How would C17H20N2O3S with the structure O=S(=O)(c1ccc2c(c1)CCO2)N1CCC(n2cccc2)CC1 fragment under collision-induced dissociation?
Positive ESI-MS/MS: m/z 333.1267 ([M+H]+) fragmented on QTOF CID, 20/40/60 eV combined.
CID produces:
	119.050  100 C8H7O+
	183.012  88 C8H7O3S+
	333.127  50 C17H21N2O3S+
	91.055  44 C7H7+
	135.045  42
	266.085  26 C13H16NO3S+
	212.038  9 C9H10NO3S+
	82.066  9 C5H8N+
	185.008  5
	147.056  4
	65.039  4 C5H5+
	107.050  4 C7H7O+
	108.081  4 C7H10N+
	149.108  4 C9H13N2+
CCS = 178.3
